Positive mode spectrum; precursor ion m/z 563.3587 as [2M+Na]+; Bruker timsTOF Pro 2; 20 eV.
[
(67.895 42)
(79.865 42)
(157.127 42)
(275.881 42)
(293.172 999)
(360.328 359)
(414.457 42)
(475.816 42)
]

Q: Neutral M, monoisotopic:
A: 270.1844
Q: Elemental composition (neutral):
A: C16H22N4
Q: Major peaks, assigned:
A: 293.172 C16H22N4Na+
